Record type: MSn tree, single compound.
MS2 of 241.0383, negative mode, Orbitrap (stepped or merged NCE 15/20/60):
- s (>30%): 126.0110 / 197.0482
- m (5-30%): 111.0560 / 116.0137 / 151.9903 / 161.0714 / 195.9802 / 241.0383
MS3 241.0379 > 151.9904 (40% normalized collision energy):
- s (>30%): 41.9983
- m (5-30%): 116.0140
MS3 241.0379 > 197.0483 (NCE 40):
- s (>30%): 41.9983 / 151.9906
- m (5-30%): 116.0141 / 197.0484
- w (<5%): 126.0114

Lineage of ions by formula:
C10H10ClN2O3- -(C3H7NO2)-> C7H3ClNO-
C10H10ClN2O3- -(CO2)-> C9H10ClN2O-
ADDUCT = [M-H]-
FORMULA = C10H11ClN2O3
SMILES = CN(C)C(=O)Nc1ccc(Cl)c(C(=O)O)c1
NAME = 2-chloro-5-[(dimethylcarbamoyl)amino]benzoic acid
